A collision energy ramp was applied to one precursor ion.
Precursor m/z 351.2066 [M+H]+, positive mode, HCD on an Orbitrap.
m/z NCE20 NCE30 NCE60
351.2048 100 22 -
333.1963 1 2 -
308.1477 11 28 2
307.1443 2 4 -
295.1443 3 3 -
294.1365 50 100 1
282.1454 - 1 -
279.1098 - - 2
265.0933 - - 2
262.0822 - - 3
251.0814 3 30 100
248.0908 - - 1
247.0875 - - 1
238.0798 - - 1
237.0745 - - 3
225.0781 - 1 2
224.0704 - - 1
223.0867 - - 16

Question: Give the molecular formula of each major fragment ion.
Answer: 294.1365 C18H18N2O2+; 251.0814 C15H11N2O2+; 223.0867 C14H11N2O+
Question: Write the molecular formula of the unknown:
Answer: C22H26N2O2
Question: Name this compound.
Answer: Solvent blue 35
Question: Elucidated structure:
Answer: c1cc(NCCCC)c2c(c1NCCCC)C(=O)c1ccccc1C2=O
